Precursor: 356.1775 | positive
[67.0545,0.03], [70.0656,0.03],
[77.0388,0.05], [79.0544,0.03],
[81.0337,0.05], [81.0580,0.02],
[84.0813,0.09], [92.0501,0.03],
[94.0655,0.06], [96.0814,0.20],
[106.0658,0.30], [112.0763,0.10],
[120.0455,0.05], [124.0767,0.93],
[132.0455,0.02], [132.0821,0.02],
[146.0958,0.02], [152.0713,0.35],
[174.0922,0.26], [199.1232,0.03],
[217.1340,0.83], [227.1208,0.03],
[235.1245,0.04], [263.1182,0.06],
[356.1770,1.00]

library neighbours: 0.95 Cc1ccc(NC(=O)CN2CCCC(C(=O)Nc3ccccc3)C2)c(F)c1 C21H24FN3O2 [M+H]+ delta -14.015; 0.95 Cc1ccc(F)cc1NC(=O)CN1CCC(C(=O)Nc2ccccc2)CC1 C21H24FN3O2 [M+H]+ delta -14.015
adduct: [M+H]+
neutral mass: 355.1696
formula: C20H22FN3O2
precursor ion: C20H23FN3O2+
diagnostic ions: 84.0813 = tetrahydropyridinium (piperidine type); 77.0388 = phenyl
smiles: c1ccc(NC(=O)C2CCN(CC(=O)Nc3ccc(F)cc3)CC2)cc1
instrument: Bruker timsTOF Pro 2
collision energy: stepped 20/40/60 eV
ccs: 194.0
